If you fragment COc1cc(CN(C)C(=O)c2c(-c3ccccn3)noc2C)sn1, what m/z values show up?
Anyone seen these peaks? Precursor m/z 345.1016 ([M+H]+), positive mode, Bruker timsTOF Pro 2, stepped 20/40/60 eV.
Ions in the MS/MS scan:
78.0342 = 202 (C5H4N+)
117.0455 = 112 (C7H5N2+)
145.0399 = 337 (C8H5N2O+)
159.0557 = 26 (C9H7N2O+)
187.0507 = 1000 (C10H7N2O2+)
345.1016 = 119 (C16H17N4O3S+)
